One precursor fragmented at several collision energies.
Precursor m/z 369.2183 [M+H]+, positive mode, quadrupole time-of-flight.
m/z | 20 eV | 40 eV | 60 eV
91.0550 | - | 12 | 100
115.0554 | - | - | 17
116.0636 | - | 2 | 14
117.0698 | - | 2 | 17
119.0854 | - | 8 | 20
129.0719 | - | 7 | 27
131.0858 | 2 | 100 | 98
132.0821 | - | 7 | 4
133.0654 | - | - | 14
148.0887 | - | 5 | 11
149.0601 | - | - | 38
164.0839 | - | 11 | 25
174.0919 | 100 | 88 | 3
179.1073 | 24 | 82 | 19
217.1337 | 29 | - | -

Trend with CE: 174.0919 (C11H12NO+) dominant early, 91.0550 (C7H7+) dominant late.
{"fragments": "217.1337 C13H17N2O+; 179.1073 C11H15O2+; 174.0919 C11H12NO+; 164.0839 C10H12O2+; 149.0601 C9H9O2+; 148.0887 C10H12O+; 133.0654 C9H9O+; 131.0858 C10H11+", "formula": "C22H28N2O3", "smiles": "COc1ccc(C(C)NC(=O)N2CCc3ccccc3CC2)c(C)c1OC", "name": "N-[1-(3,4-dimethoxy-2-methylphenyl)ethyl]-2,3,4,5-tetrahydro-1H-3-benzazepine-3-carboxamide"}
